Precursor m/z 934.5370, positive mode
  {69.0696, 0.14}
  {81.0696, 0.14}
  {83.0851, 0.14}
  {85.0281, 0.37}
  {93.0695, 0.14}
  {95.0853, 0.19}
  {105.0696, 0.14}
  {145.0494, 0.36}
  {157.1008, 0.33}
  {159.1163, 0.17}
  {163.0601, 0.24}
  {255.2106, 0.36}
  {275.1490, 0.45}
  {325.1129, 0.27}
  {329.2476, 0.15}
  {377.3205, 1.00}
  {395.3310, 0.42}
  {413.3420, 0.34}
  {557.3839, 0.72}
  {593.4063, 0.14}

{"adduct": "[M+NH4]+", "neutral_mass": "916.5032", "formula": "C46H76O18", "fragments": "557.3839 C34H53O6+, 325.1129 C12H21O10+, 275.1490 C13H23O6+, 163.0601 C6H11O5+, 145.0494 C6H9O4+, 85.0281 C4H5O2+, 81.0696 C6H9+, 69.0696 C5H9+", "class": "Lipids and lipid-like molecules > Steroids and steroid derivatives > Steroidal glycosides", "name": "challenge-130", "smiles": "CC(C)=C(C)CC(OC1OC(CO)C(O)C(O)C1O)C(C)C1CCC2C3CC=C4CC(OC5OC(COC6OC(CO)C(O)C(O)C6O)C(O)C(O)C5O)CC(O)C4(C)C3CCC12C", "instrument": "Orbitrap ID-X", "collision_energy": "stepped or merged NCE 15/20/60"}
